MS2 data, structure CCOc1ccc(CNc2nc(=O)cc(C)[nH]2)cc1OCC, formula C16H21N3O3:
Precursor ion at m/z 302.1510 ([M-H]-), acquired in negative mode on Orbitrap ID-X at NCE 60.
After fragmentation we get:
+++ [>30%]: 244.073 [C12H10N3O3-] / 161.036 / 136.040 / 107.025 [C5H3N2O-]. ++ [5-30%]: 243.065 [C12H9N3O3-] / 189.067 / 134.025 / 123.044 [C5H5N3O-].
